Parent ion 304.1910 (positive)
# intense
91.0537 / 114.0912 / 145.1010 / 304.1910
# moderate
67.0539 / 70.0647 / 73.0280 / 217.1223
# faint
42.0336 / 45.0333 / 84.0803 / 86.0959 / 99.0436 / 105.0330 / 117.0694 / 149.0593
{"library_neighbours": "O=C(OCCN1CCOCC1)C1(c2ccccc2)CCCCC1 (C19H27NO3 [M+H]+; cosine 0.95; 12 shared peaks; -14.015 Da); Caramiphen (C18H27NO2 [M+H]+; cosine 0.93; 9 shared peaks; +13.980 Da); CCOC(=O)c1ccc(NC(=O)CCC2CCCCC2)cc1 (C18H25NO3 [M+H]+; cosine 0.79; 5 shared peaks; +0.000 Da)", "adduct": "[M+H]+", "formula": "C18H25NO3", "fragments": "217.1223 C14H17O2+, 145.1010 C11H13+, 114.0912 C6H12NO+, 91.0537 C7H7+, 67.0539 C5H7+", "smiles": "O=C(OCCN1CCOCC1)C1(c2ccccc2)CCCC1", "instrument": "Orbitrap ID-X", "collision_energy": "stepped or merged NCE 20/30/60"}
